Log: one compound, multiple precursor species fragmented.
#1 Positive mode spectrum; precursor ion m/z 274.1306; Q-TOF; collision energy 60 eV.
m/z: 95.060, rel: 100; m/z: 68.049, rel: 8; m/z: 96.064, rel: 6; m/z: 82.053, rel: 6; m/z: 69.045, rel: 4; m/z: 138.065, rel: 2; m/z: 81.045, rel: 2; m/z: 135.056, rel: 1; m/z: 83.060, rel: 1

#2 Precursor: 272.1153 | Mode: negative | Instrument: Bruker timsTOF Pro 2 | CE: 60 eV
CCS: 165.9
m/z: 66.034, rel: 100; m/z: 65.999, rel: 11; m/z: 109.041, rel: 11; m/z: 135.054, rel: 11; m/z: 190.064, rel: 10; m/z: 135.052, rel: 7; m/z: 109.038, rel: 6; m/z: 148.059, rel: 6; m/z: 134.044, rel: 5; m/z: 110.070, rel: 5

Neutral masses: 273.1233 from 274.1306 as [M+H]+; 273.1226 from 272.1153 as [M-H]-.
Question: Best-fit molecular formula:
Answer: C13H15N5O2
Question: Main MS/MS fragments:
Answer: from the [M+H]+ precursor, 95.060 C5H7N2+, 82.053 C4H6N2+, 69.045 C3H5N2+
Question: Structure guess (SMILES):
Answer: C1(c2nc(C(=O)NCCc3ncc[nH]3)cc(=O)[nH]2)CC1
